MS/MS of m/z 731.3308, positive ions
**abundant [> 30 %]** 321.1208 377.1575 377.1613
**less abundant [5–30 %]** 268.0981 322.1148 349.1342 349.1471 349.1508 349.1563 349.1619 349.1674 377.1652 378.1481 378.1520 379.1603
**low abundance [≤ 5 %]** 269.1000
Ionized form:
[2M+Na]+
Calculate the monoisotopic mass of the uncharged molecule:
354.1692
What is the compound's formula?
C19H22N4O3
Sum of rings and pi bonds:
11
Identify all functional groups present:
amide, benzene ring, pyrrolidine
Predicted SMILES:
c1ccc2c(c1C(=O)N1CCCC1Cn1cc(C3CC3)nn1)OCCO2
Which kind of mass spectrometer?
Bruker timsTOF Pro 2
Collision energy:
60 eV
Collision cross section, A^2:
258.3
